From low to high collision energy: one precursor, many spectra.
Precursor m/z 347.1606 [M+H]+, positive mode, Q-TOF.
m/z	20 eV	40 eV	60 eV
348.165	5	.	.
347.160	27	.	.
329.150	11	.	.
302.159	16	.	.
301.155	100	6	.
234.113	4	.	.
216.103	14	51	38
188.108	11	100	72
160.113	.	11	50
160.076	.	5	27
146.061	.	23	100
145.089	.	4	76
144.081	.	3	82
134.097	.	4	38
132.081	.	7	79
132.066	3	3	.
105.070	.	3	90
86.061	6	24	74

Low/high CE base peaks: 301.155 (C17H21N2O3+) / 146.061 (C9H8NO+).
Q: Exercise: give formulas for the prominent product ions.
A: 329.150 C18H21N2O4+, 301.155 C17H21N2O3+, 216.103 C13H14NO2+, 188.108 C12H14NO+, 160.113 C11H14N+, 160.076 C10H10NO+, 146.061 C9H8NO+, 145.089 C10H11N+
Q: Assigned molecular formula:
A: C18H22N2O5
Q: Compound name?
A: 4-[1-(3,4-dimethylphenyl)-2-oxopyrrolidine-3-carbonyl]morpholine-3-carboxylic acid
Q: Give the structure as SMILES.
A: Cc1ccc(N2CCC(C(=O)N3CCOCC3C(=O)O)C2=O)cc1C
